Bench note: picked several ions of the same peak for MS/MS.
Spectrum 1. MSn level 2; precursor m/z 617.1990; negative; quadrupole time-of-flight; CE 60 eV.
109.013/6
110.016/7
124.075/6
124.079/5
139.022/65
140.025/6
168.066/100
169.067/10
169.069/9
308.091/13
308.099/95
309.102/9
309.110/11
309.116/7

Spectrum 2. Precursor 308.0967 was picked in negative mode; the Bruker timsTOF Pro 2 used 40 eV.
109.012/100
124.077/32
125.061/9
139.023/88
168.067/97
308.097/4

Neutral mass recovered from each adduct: 309.1031 from 617.1990 as [2M-H]-; 309.1040 from 308.0967 as [M-H]-.
{"formula": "C15H19NO4S", "fragments": "from the [2M-H]- precursor, 168.066 C8H10NO3-, 139.022 C7H7OS-, 124.075 C7H10NO-", "smiles": "O=C(NC1CCC(C(=O)O)CC1)c1cc2c(s1)CCOC2", "name": "4-{4H,6H,7H-thieno[3,2-c]pyran-2-amido}cyclohexane-1-carboxylic acid"}
